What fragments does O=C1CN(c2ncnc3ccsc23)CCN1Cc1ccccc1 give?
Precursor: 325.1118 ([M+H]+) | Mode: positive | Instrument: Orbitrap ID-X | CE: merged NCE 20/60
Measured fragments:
91.0540:8 136.0087:9 136.0867:16 137.0166:5 150.0244:7 151.0323:3 162.1024:7 164.0274:19 165.0354:10 177.0355:4 178.0431:17 179.0510:3 190.1337:19 234.0570:4 325.1112:100
